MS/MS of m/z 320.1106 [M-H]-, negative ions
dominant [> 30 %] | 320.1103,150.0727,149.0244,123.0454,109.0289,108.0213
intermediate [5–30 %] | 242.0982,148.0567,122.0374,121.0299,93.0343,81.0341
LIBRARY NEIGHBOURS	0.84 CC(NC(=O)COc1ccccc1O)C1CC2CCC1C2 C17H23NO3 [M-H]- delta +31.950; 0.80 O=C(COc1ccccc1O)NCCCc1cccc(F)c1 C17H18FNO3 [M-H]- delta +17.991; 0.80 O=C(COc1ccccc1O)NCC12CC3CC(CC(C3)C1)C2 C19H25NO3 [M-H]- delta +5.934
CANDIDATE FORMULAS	C17H17F2NO3 (+0.7 ppm), C14H18F3NO4 (-2.9 ppm), C15H16F5NO (+8.3 ppm), C10H20FN7S2 (-8.4 ppm), C9H18F3N3O6 (+9.7 ppm); 48 CHNOPSFCl formulas within 10 ppm
FORMULA	C17H17F2NO3
SMILES	CC(CNC(=O)COc1ccccc1O)c1ccc(F)cc1F
INSTRUMENT	Bruker timsTOF Pro 2
COLLISION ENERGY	stepped 20/40/60 eV
CCS	169.1
